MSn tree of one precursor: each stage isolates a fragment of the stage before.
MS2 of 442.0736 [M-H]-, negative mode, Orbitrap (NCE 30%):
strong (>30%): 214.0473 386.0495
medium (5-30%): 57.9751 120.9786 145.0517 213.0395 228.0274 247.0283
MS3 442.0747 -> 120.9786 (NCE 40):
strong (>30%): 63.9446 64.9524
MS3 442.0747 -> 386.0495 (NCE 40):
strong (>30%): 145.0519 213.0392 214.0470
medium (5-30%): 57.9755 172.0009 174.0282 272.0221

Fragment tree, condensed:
C16H15F3N7OS2- -(C3H4O)-> C13H11F3N7S2-
1. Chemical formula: C16H16F3N7OS2
2. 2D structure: CCC(=O)N(c1nnc(Sc2nn3c(C(F)(F)F)nnc3c(C)c2C)s1)C1CC1
